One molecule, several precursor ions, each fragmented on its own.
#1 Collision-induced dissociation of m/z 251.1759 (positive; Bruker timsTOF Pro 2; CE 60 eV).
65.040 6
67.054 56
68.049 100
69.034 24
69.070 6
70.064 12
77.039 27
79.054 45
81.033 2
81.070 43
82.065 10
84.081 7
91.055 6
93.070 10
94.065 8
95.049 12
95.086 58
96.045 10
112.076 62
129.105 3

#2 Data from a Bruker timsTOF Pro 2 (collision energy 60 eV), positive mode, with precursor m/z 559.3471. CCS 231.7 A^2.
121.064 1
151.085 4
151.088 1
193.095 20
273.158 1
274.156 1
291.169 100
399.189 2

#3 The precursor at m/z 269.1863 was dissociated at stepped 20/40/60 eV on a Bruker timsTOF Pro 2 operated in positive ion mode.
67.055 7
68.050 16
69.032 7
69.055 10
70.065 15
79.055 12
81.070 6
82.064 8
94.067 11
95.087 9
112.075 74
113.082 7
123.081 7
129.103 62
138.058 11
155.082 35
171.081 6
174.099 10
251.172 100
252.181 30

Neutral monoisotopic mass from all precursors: 268.1792 from 251.1759 as [M+H-H2O]+; 268.1789 from 559.3471 as [2M+Na]+; 268.1790 from 269.1863 as [M+H]+.
What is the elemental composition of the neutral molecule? C14H24N2O3. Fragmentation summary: from the [M+H]+ precursor, 155.082 C7H11N2O2+; 129.103 C6H13N2O+; 112.075 C6H10NO+; 70.065 C4H8N+; 68.050 C4H6N+. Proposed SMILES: NC(=O)CC1CCN(C(=O)CC2(O)CCCCC2)C1.
